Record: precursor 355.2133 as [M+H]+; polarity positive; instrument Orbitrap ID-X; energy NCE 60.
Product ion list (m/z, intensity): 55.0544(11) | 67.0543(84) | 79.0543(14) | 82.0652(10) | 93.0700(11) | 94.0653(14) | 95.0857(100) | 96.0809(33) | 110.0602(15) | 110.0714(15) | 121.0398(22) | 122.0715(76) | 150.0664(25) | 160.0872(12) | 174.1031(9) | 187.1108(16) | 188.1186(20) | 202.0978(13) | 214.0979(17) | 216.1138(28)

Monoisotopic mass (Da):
354.2056
What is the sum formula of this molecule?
C20H26N4O2
What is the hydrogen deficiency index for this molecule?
10
Functional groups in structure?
amide; aniline nitrogen; pyrrolidine; pyrimidine
What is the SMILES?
C1OCc2cnc(N3CC4(CCN(C(=O)C5CCCC6CC65)C4)C3)nc21
